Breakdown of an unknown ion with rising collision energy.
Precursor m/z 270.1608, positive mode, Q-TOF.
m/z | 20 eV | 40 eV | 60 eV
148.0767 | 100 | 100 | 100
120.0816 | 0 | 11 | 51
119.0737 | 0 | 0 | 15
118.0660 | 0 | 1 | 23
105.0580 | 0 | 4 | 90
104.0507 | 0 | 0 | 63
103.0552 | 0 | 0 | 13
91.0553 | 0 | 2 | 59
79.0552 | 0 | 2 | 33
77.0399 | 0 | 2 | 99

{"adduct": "[M+H]+", "formula": "C16H19N3O", "smiles": "CN(Cc1ccccn1)C(=O)c1ccc(N(C)C)cc1"}
